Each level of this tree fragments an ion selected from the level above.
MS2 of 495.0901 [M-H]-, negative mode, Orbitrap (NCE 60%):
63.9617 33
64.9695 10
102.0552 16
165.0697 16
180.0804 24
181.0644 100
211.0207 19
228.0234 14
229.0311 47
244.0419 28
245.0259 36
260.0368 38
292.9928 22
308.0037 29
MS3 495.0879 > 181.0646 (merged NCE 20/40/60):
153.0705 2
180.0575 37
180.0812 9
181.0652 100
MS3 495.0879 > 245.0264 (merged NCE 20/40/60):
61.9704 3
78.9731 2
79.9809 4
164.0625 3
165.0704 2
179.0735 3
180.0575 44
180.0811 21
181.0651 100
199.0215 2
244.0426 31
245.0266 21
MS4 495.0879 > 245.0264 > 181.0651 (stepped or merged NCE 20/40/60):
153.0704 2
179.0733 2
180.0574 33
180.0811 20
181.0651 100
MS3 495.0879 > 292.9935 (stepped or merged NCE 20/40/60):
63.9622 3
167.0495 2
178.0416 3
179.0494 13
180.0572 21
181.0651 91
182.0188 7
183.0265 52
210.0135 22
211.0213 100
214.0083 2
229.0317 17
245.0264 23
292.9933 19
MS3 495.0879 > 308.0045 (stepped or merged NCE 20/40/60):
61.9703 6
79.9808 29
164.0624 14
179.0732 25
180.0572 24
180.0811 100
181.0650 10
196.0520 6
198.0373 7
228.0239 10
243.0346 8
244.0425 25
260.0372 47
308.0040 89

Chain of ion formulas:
C21H23N2O8S2- -(C8H14N2O4)-> C13H9O4S2-
C21H23N2O8S2- -(C8H13NO4)-> C13H10NO4S2-
What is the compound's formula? C21H24N2O8S2
Translate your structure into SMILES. CCC(NS(=O)(=O)c1ccc2c(c1)Cc1cc(S(=O)(=O)NC(CC)C(=O)O)ccc1-2)C(=O)O
